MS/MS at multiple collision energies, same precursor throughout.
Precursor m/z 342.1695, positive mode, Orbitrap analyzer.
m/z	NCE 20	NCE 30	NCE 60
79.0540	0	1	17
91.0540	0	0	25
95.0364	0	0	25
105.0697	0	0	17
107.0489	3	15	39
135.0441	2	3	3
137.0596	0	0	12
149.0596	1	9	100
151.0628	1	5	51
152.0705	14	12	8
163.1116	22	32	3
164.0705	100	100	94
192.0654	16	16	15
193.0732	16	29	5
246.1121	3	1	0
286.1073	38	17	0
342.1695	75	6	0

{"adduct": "[M+H]+", "fragments": "286.1073 C16H16NO4+, 193.0732 C10H11NO3+, 192.0654 C10H10NO3+, 164.0705 C9H10NO2+, 163.1116 C11H15O+, 152.0705 C8H10NO2+, 151.0628 C8H9NO2+, 137.0596 C8H9O2+", "formula": "C20H23NO4", "smiles": "CCC(C)c1ccc(OCC(=O)Nc2ccc3c(c2)OCCO3)cc1", "name": "2-(4-sec-butylphenoxy)-N-(2,3-dihydro-1,4-benzodioxin-6-yl)acetamide"}
